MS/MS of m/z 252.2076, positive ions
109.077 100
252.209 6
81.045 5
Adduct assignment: [M+H]+. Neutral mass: 251.1998. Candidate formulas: C14H25N3O (+2.2 ppm), C11H26FN3O2 (-2.3 ppm), C7H22FN9 (+8.4 ppm). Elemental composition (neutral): C14H25N3O. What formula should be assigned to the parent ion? C14H26N3O+. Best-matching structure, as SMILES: CCn1cc(CNCC2CCOC2C(C)C)cn1. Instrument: Bruker timsTOF Pro 2. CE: 20 eV. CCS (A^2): 162.6.
